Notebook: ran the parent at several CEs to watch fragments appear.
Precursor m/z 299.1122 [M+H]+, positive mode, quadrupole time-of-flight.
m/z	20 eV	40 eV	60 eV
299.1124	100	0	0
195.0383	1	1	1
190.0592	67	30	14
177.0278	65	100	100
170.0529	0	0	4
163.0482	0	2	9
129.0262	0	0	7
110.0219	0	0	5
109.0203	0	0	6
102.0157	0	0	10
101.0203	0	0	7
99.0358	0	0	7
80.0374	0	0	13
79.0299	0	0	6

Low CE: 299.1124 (C13H14F3N4O+) most intense. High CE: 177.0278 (C6H4F3N2O+) most intense.
Major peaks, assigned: 190.0592 C7H7F3N3+, 177.0278 C6H4F3N2O+, 80.0374 C4H4N2+. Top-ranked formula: C13H13F3N4O. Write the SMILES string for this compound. Cc1cccc(N(C)C(=O)c2cc(C(F)(F)F)n(C)n2)n1.
